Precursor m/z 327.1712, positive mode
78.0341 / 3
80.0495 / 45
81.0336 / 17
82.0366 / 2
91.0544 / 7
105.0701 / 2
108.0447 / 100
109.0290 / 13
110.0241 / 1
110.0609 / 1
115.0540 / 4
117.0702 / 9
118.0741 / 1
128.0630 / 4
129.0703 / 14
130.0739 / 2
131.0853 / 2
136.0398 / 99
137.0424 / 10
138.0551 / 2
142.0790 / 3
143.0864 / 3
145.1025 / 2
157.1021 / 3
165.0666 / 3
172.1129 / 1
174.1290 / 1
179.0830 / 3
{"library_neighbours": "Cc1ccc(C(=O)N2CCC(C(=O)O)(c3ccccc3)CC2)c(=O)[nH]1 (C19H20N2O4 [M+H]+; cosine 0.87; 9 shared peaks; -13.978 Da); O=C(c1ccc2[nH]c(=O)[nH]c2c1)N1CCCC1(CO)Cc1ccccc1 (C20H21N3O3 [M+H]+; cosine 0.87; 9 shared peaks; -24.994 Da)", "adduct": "[M+H]+", "neutral_mass": "326.1630", "candidate_formulas": "C19H22N2O3 (+2.7 ppm), C9H23FN8O2S (-2.9 ppm), C16H26ClF3O (+4.6 ppm), C17H19FN6 (-4.9 ppm), C12H19FN8O2 (+7.4 ppm); 40 CHNOPSFCl formulas within 10 ppm", "formula": "C19H22N2O3", "smiles": "O=C(c1ocnc1C1CC1)N1CCC(c2ccccc2)C(CO)C1", "instrument": "Bruker timsTOF Pro 2", "collision_energy": "40 eV", "ccs": "178.8"}
